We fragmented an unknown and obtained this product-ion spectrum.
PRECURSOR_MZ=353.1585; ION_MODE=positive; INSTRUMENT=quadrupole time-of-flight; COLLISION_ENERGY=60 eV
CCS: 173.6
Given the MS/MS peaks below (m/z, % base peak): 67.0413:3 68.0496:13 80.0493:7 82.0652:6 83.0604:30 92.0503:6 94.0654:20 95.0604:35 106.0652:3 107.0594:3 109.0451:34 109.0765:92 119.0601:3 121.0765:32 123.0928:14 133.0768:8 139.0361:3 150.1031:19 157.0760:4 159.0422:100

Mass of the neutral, [M+H]+ basis: 353.1585 - 1.0073 = 352.1512 Da
61 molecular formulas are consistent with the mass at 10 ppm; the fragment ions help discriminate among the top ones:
C17H19F3N4O +0.4 ppm, 100%
C12H17FN10O2 -2.2 ppm, 100%
C14H20F4N4O2 -2.9 ppm, 99%
C10H16F4N10 +4.7 ppm, 99%
The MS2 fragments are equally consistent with C17H19F3N4O and with C12H17FN10O2; C17H19F3N4O is the formula (+0.4 ppm, RDBE 9).
Proposed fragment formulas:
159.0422 C8H6F3+, loss of C9H14N4O
121.0765 C7H9N2+, loss of C10H11F3N2O
109.0765 C6H9N2+, loss of C11H11F3N2O
109.0451 C7H6F+, loss of C10H14F2N4O
95.0604 C5H7N2+, loss of C12H13F3N2O
94.0654 C6H8N+, loss of C11H12F3N3O
83.0604 C4H7N2+, loss of C13H13F3N2O
The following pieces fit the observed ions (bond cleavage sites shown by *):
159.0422 *Cc1ccccc1C(F)(F)F
109.0765 *CC(*)c1cn(C)cn1
95.0604 *C(*)c1cn(C)cn1
83.0604 *c1cn(C)cn1
Pretty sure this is Cn1cnc(C2CN(C(=O)Cc3ccccc3C(F)(F)F)CC2N)c1 - formula checks out as C17H19F3N4O.
